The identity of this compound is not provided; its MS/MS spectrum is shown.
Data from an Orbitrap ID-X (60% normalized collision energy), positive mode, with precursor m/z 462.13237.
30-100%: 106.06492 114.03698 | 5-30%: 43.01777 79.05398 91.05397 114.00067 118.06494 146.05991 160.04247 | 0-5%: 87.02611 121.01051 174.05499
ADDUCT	[M+H]+
FRAGMENTS	118.06494 C8H8N+, 114.03698 C5H8NS+, 106.06492 C7H8N+, 79.05398 C6H7+, 43.01777 C2H3O+
FORMULA	C21H23N3O7S
RDBE	12
SMILES	Cc1oc(=O)oc1COC(=O)C1N2C(=O)C(NC(=O)C(N)c3ccccc3)C2SC1(C)C
NAME	Lenampicillin
